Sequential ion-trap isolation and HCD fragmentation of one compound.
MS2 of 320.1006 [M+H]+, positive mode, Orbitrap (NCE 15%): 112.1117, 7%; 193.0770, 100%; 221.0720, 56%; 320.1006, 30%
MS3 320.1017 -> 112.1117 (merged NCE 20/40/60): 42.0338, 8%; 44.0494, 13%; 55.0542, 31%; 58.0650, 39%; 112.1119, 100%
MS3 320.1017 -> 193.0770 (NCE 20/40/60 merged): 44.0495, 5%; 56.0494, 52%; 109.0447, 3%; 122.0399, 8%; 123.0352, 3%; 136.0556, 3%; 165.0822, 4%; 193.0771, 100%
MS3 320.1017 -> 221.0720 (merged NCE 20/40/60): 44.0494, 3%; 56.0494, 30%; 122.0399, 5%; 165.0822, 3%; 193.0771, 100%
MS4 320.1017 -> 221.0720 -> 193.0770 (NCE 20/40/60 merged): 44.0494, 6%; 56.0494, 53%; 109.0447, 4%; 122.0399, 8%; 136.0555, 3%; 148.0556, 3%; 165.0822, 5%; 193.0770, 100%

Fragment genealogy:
C13H14F4N3O2+ -(C3H4F3NO)-> C10H10FN2O+
C13H14F4N3O2+ -(C2H4F3N)-> C11H10FN2O2+ -(CO)-> C10H10FN2O+
FORMULA	C13H13F4N3O2
SMILES	O=C(CN1CCN(c2ccc(F)cc2)C1=O)NCC(F)(F)F
